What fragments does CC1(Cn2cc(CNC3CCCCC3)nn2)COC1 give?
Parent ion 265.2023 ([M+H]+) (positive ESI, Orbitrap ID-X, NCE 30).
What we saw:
**major (> 30 %)** 68.049 / 136.112 / 138.091 / 142.122
**moderate (5–30 %)** 43.018 / 183.124 / 265.202
